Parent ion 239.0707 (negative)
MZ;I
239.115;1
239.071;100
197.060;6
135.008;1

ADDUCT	[M-H]-
FORMULA	C15H12O3
FRAGMENTS	197.060 C13H9O2-
NP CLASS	Shikimates and Phenylpropanoids / Flavonoids / Flavanones
GROUPS	ketone; phenol; benzene ring
NAME	7-hydroxyflavanone
SMILES	C1C(=O)c2ccc(O)cc2OC1c1ccccc1
REPORTED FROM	Virola surinamensis, Zuccagnia punctata, Muntingia calabura and 2 more
INSTRUMENT	Orbitrap ID-X
COLLISION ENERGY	NCE 20
